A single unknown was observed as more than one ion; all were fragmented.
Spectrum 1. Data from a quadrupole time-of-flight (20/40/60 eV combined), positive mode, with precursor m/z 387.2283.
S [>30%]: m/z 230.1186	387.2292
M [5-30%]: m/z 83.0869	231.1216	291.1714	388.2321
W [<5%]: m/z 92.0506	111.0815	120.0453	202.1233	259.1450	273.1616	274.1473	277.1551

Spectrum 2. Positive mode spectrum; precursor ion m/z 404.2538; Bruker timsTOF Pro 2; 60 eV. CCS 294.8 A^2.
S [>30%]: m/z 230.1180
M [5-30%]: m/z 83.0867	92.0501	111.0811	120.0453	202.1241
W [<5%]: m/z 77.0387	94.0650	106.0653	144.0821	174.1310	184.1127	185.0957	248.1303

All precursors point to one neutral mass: 386.2210 from 387.2283 as [M+H]+; 386.2200 from 404.2538 as [M+NH4]+.
Question: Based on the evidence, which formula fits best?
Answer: C22H30N2O4
Question: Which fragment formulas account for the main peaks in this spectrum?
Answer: from the [M+NH4]+ precursor, 230.1180 C14H16NO2+; 202.1241 C13H16NO+; 111.0811 C7H11O+; 92.0501 C6H6N+; 83.0867 C6H11+
Question: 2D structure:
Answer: O=C(Nc1cccc(C(=O)N2CCOC3(CCOCC3)C2)c1)C1CCCCC1
Question: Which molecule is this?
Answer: N-(3-{1,9-dioxa-4-azaspiro[5.5]undecane-4-carbonyl}phenyl)cyclohexanecarboxamide
